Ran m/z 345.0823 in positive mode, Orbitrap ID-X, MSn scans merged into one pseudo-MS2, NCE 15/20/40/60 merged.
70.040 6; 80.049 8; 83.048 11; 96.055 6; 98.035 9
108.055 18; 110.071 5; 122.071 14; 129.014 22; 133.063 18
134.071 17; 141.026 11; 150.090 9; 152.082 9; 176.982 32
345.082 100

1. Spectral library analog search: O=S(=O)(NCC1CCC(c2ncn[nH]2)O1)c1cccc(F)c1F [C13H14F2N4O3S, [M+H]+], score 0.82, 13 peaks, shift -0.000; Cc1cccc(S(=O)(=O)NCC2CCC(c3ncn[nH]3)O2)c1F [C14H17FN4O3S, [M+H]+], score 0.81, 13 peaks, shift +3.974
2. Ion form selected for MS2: [M+H]+
3. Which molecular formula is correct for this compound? C13H14F2N4O3S
4. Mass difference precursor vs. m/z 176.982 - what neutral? C7H12N4O
5. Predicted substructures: sulfonamide, benzene ring, aryl fluoride
6. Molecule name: 2,4-difluoro-N-{[(2R,5S)-5-(1H-1,2,4-triazol-5-yl)oxolan-2-yl]methyl}benzene-1-sulfonamide
7. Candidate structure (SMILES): O=S(=O)(NCC1CCC(c2ncn[nH]2)O1)c1ccc(F)cc1F
